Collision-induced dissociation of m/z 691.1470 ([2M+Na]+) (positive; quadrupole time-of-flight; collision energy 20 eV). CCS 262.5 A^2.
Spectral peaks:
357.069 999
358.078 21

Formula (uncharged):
C16H15FN2O3S
